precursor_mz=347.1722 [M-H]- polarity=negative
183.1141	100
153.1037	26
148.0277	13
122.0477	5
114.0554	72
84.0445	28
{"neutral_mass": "348.1798", "candidate_formulas": "C17H24N4O4 (-0.8 ppm), C12H24F4N4O3 (+2.9 ppm), C20H23F3N2 (-5.3 ppm), C16H29ClN2O4 (-6.1 ppm), C18H22F2N4O (+9.5 ppm); 37 CHNOPSFCl formulas within 10 ppm", "formula": "C17H24N4O4", "smiles": "O(C)c1ncc(C)cc1NC(=O)N1CCN(C(=O)C2CCCO2)CC1", "instrument": "Bruker timsTOF Pro 2", "collision_energy": "40 eV", "ccs": "193.7"}
